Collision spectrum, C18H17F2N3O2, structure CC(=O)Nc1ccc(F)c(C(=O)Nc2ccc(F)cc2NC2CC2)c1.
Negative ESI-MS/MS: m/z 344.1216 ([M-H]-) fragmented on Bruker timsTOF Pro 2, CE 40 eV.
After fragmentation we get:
90.0348 12 C6H4N-
110.0414 41 C6H5FN-
132.0455 100 C8H6NO-
135.0367 26 C7H4FN2-
150.0237 51 C7H3FN2O-
152.0518 59 C8H7FNO-
163.0315 25 C8H4FN2O-
191.0625 25 C10H8FN2O-
CCS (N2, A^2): 185.4
